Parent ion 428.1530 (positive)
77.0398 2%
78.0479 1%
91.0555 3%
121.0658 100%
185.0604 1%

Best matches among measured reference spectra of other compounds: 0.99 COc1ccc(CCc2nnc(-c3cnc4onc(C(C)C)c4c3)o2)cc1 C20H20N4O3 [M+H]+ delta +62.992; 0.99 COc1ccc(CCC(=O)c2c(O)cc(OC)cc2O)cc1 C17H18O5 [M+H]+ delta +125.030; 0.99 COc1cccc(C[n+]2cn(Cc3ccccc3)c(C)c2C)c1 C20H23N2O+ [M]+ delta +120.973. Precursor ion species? [M+H]+. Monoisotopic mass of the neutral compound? 427.1453. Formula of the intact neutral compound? C23H25NO5S. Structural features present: amide, sulfone, methoxy, benzene ring, furan. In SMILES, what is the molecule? O=C(Cc1coc2ccc(C)cc12)N(Cc1ccc(OC)cc1)C1CCS(=O)(=O)C1. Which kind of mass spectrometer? Bruker timsTOF Pro 2. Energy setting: stepped 20/40/60 eV. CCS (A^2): 207.1.
